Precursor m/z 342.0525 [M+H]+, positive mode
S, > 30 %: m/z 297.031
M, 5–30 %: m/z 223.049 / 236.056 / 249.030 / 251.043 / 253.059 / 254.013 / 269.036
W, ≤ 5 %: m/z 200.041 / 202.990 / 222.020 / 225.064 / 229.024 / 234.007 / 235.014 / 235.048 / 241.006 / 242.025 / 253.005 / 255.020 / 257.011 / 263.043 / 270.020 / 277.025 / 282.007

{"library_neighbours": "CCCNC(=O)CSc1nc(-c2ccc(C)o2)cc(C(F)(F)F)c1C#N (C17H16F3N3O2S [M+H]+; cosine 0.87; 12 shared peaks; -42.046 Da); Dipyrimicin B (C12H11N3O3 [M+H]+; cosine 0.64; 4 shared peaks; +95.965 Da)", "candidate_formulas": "C14H10F3N3O2S (+1.9 ppm), C11H12ClN7O2S (-2.8 ppm), C8H18ClFNO8P (+2.8 ppm), C8H19Cl2FN3O4P (-6.5 ppm); 106 CHNOPSFCl formulas within 10 ppm", "formula": "C14H10F3N3O2S", "fragments": "297.031 C13H8F3N2OS+, 269.036 C12H8F3N2S+, 255.020 C11H6F3N2S+, 253.059 C12H8F3N2O+, 251.043 C12H6F3N2O+, 225.064 C11H8F3N2+, 202.990 C7H2F3N2S+", "groups": "amide; nitrile; thioether; pyridine; furan; trifluoromethyl", "smiles": "FC(F)(F)c1cc(-c2ccc(C)o2)nc(SCC(N)=O)c1C#N", "name": "2-{[3-cyano-6-(5-methylfuran-2-yl)-4-(trifluoromethyl)pyridin-2-yl]sulfanyl}acetamide", "instrument": "Bruker timsTOF Pro 2", "collision_energy": "40 eV", "ccs": "172.2"}
